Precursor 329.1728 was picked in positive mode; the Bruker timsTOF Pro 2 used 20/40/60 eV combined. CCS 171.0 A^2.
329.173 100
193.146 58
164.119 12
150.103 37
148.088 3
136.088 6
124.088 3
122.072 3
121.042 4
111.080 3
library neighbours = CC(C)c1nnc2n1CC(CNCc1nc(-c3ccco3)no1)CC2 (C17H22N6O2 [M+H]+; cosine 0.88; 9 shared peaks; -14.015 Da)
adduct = [M+H]+
candidate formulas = C16H20N6O2 (+2.3 ppm), C10H22F2N6O4 (-4.7 ppm), C16H22F6 (+9.0 ppm); 46 CHNOPSFCl formulas within 10 ppm
formula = C16H20N6O2
precursor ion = C16H21N6O2+
rdbe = 10
smiles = CCc1nnc2n1CC(CNCc1nc(-c3ccco3)no1)CC2
